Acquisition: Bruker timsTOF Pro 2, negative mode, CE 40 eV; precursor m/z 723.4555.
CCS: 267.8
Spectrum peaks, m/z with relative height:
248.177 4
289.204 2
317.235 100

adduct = [2M-H]-
formula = C19H30N4O3
precursor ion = C38H59N8O6-
smiles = CCn1ccnc1CN1CCN(C(=O)C2(C(=O)O)CCCCCC2)CC1
name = 1-{4-[(1-ethyl-1H-imidazol-2-yl)methyl]piperazine-1-carbonyl}cycloheptane-1-carboxylic acid
